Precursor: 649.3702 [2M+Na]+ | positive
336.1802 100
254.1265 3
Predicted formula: C17H23N5O
Assign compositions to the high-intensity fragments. 336.1802 C17H23N5NaO+
Key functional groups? amide; piperidine; imidazole; pyrazole
Write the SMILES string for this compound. Cc1cnn(C2CCCN(C(=O)c3cn4c(n3)CCCC4)C2)c1
Instrument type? Bruker timsTOF Pro 2
Energy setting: 60 eV
Collision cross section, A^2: 263.2
